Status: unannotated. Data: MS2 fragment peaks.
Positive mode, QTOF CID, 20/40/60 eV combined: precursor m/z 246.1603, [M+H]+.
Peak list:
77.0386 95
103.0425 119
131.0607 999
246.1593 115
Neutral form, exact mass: 245.1528
Precursor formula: C14H20N3O+
For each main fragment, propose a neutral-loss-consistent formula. 131.0607 C8H7N2+; 103.0425 C7H5N+; 77.0386 C6H5+
Any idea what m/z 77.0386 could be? C6H5+
Assign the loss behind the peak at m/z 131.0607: C6H13NO
Hallmark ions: 77.0386 = phenyl
What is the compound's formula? C14H19N3O
Ring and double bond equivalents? 7
Which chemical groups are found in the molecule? amide; aniline nitrogen; nitrile; benzene ring
SMILES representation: CCC(C)(C)NC(=O)CNc1ccc(C#N)cc1
